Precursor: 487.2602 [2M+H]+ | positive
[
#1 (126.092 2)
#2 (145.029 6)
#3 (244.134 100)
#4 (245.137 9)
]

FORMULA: C15H17NO2
FRAGMENTS: 244.134 C15H18NO2+, 145.029 C9H5O2+
SMILES: CC1CCN(C(=O)c2cc3ccccc3o2)CC1
INSTRUMENT: Bruker timsTOF Pro 2
COLLISION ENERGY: 40 eV
CCS: 217.1
